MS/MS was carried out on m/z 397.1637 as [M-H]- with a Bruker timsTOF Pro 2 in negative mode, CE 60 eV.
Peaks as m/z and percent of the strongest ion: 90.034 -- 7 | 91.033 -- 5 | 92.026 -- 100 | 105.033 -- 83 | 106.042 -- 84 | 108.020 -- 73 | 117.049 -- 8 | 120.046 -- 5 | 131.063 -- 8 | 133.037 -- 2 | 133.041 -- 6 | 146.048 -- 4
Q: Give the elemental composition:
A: C19H22N6O4
Q: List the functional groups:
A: amide; piperidine; pyrazole
Q: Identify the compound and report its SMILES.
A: Cc1cc(C(=O)Nc2cnn(CC3CCCCN3C(=O)c3cc(C)no3)c2)on1
